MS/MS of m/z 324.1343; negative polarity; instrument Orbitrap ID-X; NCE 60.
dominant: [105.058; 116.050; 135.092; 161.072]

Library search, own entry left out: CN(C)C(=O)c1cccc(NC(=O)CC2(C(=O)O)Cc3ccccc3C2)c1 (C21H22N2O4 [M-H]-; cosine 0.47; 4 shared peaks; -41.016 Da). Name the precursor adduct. [M-H]-. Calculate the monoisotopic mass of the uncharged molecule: 325.1426. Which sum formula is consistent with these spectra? C18H19N3O3. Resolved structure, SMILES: Cc1ccc(C(=O)O)cc1NCc1ccc2c(c1)n(C)c(=O)n2C.
